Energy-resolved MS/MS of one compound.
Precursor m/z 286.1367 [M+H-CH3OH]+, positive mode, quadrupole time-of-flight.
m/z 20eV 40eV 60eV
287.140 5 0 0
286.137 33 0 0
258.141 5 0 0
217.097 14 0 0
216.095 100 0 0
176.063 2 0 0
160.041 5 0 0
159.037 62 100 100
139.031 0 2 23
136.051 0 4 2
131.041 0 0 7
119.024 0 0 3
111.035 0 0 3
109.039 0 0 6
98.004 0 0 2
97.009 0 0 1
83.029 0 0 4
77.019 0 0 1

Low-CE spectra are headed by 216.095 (C9H12F2N3O+); high-CE spectra are headed by 159.037 (C6H5F2N2O+).
Q: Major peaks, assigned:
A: 216.095 C9H12F2N3O+; 159.037 C6H5F2N2O+; 139.031 C6H4FN2O+
Q: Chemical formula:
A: C14H21F2N3O3
Q: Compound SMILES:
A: COC(=O)C(C)(C)C(C)(C)NC(=O)c1cnn(C)c1C(F)F
Q: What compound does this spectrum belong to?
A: methyl 3-{[5-(difluoromethyl)-1-methyl-1H-pyrazol-4-yl]formamido}-2,2,3-trimethylbutanoate
